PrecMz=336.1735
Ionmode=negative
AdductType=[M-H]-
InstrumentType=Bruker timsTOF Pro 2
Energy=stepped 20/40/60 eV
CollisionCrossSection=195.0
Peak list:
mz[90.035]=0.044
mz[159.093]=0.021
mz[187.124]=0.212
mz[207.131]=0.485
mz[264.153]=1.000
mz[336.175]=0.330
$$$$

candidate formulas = C17H24FN3O3 (+1.8 ppm), C17H24F5N (-6.3 ppm), C14H25F6NO (-9.7 ppm); 30 CHNOPSFCl formulas within 10 ppm
formula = C17H24FN3O3
fragments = 264.153 C14H19FN3O-; 207.131 C12H16FN2-; 187.124 C12H15N2-; 90.035 C6H4N-
smiles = CCN1CCN(c2ccc(C(=O)N(C)CCC(=O)O)cc2F)CC1
